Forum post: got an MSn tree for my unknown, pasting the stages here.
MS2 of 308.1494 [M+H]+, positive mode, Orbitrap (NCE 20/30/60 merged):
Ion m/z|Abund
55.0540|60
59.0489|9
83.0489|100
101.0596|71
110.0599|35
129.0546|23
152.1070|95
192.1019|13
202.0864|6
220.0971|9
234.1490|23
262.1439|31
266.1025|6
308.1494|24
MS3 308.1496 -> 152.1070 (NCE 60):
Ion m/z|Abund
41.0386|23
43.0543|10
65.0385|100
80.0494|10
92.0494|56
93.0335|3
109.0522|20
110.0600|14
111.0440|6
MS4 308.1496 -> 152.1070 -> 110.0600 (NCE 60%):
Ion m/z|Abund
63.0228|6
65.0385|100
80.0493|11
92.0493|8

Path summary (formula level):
C16H22NO5+ -(C7H8O4)-> C9H14NO+ -(C3H6)-> C6H8NO+
What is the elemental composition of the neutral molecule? C16H21NO5
SMILES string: CCCOc1ccccc1NC(=O)C1CC(C)C(C(=O)O)O1
Identity: rac-(2R,3R,5R)-3-methyl-5-[(2-propoxyphenyl)carbamoyl]oxolane-2-carboxylic acid
